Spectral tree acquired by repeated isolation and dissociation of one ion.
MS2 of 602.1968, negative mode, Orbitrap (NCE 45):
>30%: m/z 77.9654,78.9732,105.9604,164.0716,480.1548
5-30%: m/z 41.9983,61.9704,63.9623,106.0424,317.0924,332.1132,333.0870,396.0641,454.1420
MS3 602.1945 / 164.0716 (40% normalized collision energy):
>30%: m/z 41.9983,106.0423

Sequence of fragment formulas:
C32H32N3O7S-, minus C23H22N2O5S gives C9H10NO2-
In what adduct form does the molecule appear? [M-H]-
Composition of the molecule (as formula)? C32H33N3O7S
Which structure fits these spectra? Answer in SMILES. CCOc1c2c(c(OCC)c3ncccc13)CN(c1ccc(CS(=O)(=O)NC(=O)Cc3ccccc3OC)cc1C)C2=O
